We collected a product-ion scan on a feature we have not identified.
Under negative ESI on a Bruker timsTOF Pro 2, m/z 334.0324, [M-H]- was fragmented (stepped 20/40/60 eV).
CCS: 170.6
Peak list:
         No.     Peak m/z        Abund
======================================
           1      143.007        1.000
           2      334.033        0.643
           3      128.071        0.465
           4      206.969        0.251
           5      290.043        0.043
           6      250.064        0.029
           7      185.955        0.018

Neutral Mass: 335.0394
Precursor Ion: C13H14ClFNO4S-
Fragments: 290.043 C12H14ClFNO2S-; 206.969 C7H5ClFO2S-; 143.007 C7H5ClF-; 128.071 C6H10NO2-
Neutral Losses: CO2 (carbon dioxide) to 290.043
Formula: C13H15ClFNO4S
Rdbe: 6
Groups: carboxylic acid, sulfonamide, benzene ring, piperidine, aryl fluoride, aryl chloride
Smiles: O=C(O)C1CCCCN1S(=O)(=O)Cc1c(F)cccc1Cl
